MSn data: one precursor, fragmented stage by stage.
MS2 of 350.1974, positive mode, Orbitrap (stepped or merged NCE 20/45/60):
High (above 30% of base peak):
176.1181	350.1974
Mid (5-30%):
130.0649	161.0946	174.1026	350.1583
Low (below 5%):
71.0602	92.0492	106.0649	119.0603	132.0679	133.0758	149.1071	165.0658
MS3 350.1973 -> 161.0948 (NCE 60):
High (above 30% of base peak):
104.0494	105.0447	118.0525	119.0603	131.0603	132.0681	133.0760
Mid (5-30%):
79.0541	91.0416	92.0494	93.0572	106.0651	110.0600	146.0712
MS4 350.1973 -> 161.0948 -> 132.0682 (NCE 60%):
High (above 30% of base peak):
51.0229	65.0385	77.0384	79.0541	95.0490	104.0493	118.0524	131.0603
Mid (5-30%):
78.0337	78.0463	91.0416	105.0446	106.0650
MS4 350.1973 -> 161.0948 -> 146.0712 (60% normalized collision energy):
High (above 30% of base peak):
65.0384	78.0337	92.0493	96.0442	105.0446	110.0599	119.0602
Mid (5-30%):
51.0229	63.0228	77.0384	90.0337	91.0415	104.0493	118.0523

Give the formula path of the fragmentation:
C20H24N5O+ -(C11H13N2O)-> C9H11N3+ -(CH3N)-> C8H8N2+
C20H24N5O+ -(C11H13N2O)-> C9H11N3+ -(CH3)-> C8H8N3+
Adduct: [M+H]+
Formula: C20H23N5O
Smiles: CN(C)c1ncc2c(n1)CCC(NC(=O)Cn1ccc3ccccc31)C2
